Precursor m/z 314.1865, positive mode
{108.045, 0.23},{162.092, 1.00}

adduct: [M+H]+
candidate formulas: C18H23N3O2 (+0.6 ppm), C8H21F2N9O2 (+1.9 ppm), C10H27N5O4S (+2.7 ppm), C8H24FN9OS (-5.2 ppm), C12H25F2N3O4 (-6.7 ppm); 26 CHNOPSFCl formulas within 10 ppm
formula: C18H23N3O2
smiles: COc1cc(C(C)NCc2ccc(OCC3CC3)nc2)ccn1
instrument: Bruker timsTOF Pro 2
collision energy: 20 eV
ccs: 183.8
